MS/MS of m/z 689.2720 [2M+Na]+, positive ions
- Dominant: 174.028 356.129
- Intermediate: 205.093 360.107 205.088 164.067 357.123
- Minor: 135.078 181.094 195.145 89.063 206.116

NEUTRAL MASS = 333.1413
FORMULA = C13H18F3N5O2
NAME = N-(2-methoxypyrimidin-4-yl)-4-(1,1,1-trifluoropropan-2-yl)piperazine-1-carboxamide
SMILES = COc1nccc(NC(=O)N2CCN(C(C)C(F)(F)F)CC2)n1
INSTRUMENT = Bruker timsTOF Pro 2
COLLISION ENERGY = 60 eV
CCS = 254.1
